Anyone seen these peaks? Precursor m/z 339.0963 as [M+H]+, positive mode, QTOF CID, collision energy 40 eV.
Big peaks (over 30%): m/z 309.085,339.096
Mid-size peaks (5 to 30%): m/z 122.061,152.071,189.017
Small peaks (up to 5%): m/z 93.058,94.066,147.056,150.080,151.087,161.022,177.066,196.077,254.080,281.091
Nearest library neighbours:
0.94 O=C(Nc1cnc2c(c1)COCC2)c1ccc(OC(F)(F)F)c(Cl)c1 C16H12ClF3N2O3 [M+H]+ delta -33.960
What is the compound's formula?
C16H13F3N2O3
Q: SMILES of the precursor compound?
O=C(Nc1cnc2c(c1)COCC2)c1cccc(OC(F)(F)F)c1
